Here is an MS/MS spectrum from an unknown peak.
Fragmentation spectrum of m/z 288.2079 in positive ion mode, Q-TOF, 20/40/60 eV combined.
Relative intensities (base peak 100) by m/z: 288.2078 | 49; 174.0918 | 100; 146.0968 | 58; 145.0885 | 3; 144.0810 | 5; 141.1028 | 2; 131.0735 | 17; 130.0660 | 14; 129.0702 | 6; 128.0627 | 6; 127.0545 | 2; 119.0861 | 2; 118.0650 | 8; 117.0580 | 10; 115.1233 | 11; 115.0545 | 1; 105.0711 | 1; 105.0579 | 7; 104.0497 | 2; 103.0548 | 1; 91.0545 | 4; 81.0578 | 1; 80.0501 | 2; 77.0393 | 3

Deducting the [M+H]+ adduct from the precursor gives 288.2079 - 1.0073 = 287.2006 Da.
Mass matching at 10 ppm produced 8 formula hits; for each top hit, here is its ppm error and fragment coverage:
C17H25N3O +3.0 ppm, 100%
C7H23F2N9O +4.4 ppm, 48%
C10H22FN9 +8.4 ppm, 25%
Top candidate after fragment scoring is C17H25N3O at +3.0 ppm with RDBE 7.
So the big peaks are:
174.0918 C11H12NO+, loss of C6H14N2
146.0968 C10H12N+, loss of C7H14N2O
131.0735 C9H9N+, loss of C8H17N2O
130.0660 C9H8N+, loss of C8H18N2O
115.1233 C6H15N2+, loss of C11H11NO
Confirmed: CN1CCC(CNC(=O)c2cc(C3CC3)[nH]c2C2CC2)C1 (C17H25N3O).
